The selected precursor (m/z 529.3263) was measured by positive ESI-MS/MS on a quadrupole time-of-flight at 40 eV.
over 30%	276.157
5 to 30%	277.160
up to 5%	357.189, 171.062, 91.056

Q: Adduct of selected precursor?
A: [2M+Na]+
Q: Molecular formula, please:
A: C14H23NO3
Q: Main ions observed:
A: 276.157 C14H23NNaO3+
Q: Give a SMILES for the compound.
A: CC1CC(C)N(C(=O)C2CCC(C(=O)O)CC2)C1
